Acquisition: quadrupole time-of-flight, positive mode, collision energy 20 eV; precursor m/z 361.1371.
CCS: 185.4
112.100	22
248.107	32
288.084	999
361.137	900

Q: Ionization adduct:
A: [M+H]+
Q: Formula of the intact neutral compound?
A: C14H24N4O3S2
Q: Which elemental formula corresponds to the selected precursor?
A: C14H25N4O3S2+
Q: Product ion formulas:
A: 288.084 C11H18N3O2S2+; 248.107 C9H18N3O3S+
Q: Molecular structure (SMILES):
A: C(C)NC(=O)CN1CCCN(S(=O)(=O)c2sc(C)nc2C)CC1
